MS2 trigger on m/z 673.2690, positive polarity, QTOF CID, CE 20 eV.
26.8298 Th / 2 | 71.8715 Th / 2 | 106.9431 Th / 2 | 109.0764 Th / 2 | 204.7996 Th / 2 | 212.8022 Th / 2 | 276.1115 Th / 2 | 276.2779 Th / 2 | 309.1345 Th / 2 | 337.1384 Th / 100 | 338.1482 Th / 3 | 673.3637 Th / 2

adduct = [2M+H]+
neutral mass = 336.1310
formula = C15H15F3N6
precursor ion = C30H31F6N12+
fragments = 337.1384 C15H16F3N6+
smiles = Cc1cn(C)nc1Cn1nnc(Cc2ccc(C(F)(F)F)cc2)n1
name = 2-[(1,4-dimethyl-1H-pyrazol-3-yl)methyl]-5-{[4-(trifluoromethyl)phenyl]methyl}-2H-1,2,3,4-tetrazole
